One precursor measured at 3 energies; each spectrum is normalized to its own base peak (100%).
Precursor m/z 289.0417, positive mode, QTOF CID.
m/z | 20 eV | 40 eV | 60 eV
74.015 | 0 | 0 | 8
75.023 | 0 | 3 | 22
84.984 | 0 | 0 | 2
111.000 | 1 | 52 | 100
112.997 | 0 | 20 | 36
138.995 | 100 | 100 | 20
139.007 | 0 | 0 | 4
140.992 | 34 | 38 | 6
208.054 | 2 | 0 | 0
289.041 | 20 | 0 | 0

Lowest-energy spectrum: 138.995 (C7H4ClO+) on top. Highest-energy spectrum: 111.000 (C6H4Cl+) on top.
ADDUCT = [M+H]+
FRAGMENTS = 138.995 C7H4ClO+, 111.000 C6H4Cl+, 75.023 C6H3+
FORMULA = C11H13ClN2O3S
SMILES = NS(=O)(=O)C1CCN(C(=O)c2ccc(Cl)cc2)C1
